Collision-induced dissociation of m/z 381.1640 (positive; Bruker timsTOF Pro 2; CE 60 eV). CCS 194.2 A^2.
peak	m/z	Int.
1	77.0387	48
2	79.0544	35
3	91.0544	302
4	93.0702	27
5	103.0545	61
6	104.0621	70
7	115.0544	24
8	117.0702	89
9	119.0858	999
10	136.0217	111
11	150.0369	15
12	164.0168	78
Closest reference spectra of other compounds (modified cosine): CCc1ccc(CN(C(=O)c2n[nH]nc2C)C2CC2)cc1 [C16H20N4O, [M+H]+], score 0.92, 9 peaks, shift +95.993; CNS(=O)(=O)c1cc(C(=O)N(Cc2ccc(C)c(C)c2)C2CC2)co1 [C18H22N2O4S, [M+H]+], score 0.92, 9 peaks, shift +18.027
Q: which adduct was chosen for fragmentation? [M+H]+
What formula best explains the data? C22H24N2O2S
Structurally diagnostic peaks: 91.0544 = benzyl/tropylium; 77.0387 = phenyl
Notes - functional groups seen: amide, lactam, thioether, benzene ring
Give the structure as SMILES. c1(C)cc(CN(C(=O)CC2Sc3ccccc3NC2=O)C2CC2)ccc1C
